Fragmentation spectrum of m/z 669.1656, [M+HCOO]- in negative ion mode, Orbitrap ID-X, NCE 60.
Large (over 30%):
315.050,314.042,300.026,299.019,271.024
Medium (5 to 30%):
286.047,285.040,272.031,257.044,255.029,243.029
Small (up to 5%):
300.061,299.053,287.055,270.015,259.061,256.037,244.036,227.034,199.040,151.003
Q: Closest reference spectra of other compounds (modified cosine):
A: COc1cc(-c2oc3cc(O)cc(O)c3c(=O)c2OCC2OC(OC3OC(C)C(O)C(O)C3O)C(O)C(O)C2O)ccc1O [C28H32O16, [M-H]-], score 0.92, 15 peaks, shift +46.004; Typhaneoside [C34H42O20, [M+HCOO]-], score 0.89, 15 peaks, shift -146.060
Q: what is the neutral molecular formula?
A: C28H32O16
Q: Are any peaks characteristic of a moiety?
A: 151.003 = flavonoid A-ring RDA ion (1,3A-)
Q: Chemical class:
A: Flavonoids / Flavonoid glycosides
Q: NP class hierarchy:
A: Shikimates and Phenylpropanoids > Flavonoids > Flavonols
Q: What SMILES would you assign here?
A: COc1cc(-c2oc3cc(O)cc(O)c3c(=O)c2OC2OC(COC3OC(C)C(O)C(O)C3O)C(O)C(O)C2O)ccc1O
Q: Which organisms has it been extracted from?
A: Calendula officinalis, Ginkgo biloba and others
